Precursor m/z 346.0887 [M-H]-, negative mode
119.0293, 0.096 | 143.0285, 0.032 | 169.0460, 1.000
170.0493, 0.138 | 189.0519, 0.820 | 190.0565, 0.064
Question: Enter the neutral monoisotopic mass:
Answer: 347.0969
Question: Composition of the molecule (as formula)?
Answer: C18H15F2NO4
Question: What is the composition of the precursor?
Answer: C18H14F2NO4-
Question: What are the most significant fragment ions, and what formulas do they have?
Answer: 189.0519 C12H7F2-, 169.0460 C12H6F-
Question: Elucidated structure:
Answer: c1cc(-c2ccc(C(=O)N3CCOC(C(=O)O)C3)c(F)c2)ccc1F
Question: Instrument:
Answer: Bruker timsTOF Pro 2
Question: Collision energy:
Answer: 40 eV
Question: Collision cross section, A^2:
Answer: 199.6
